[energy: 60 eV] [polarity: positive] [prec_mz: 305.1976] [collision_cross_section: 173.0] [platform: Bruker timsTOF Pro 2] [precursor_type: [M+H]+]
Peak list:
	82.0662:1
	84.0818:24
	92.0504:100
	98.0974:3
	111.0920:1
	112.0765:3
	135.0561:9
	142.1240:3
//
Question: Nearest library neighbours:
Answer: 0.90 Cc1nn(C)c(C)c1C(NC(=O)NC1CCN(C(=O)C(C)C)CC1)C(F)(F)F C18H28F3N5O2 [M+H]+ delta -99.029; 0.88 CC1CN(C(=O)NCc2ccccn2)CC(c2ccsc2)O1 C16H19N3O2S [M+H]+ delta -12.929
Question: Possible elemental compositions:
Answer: C9H24N10S (-0.9 ppm), C16H24N4O2 (+1.3 ppm), C13H25FN4O3 (-2.5 ppm), C11H24F4N4O (+5.6 ppm), C9H21FN10O (+6.4 ppm); 12 CHNOPSFCl formulas within 10 ppm
Question: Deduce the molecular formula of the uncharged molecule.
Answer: C16H24N4O2
Question: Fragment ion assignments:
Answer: 135.0561 C7H7N2O+; 92.0504 C6H6N+; 84.0818 C5H10N+
Question: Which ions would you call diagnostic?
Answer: 84.0818 = tetrahydropyridinium (piperidine type)
Question: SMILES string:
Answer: CCCNC(=O)C1CCCN(C(=O)NCc2ccccn2)C1
